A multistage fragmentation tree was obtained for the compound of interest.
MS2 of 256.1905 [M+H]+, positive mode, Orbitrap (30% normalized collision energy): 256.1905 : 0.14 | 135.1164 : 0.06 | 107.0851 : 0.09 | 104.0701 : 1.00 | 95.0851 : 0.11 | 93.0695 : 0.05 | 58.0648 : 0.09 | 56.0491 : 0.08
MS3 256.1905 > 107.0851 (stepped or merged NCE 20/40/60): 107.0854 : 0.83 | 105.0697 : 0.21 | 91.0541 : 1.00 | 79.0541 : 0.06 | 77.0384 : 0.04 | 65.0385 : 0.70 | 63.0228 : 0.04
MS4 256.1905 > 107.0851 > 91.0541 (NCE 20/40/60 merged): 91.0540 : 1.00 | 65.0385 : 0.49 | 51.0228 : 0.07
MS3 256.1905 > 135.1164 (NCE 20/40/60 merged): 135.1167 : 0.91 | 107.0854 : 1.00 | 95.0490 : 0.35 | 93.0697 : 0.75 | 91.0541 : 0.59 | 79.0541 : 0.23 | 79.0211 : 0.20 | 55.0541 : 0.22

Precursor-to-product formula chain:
C14H26NO3+ -(C6H15NO3)-> C8H11+ -(CH4)-> C7H7+
C14H26NO3+ -(C4H11NO3)-> C10H15+
FORMULA	C14H25NO3
SMILES	C=C(C)C1CCC(C)(O)C([N+]2([O-])CCOCC2)C1
